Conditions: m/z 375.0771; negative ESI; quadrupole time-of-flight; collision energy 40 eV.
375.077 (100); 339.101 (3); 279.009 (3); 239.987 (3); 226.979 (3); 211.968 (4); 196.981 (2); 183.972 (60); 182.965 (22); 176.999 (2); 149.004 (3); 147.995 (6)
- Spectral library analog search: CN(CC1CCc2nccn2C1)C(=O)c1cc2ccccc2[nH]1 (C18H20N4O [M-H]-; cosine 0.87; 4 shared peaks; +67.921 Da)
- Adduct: [M-H]-
- How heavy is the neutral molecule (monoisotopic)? 376.0858
- So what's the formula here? C18H18Cl2N4O
- What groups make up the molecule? amide, benzene ring, indole, pyrrolidine, pyrazole, aryl chloride
- Give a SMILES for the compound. Cc1nn(C)cc1C1CCCN1C(=O)c1[nH]c2ccc(Cl)cc2c1Cl
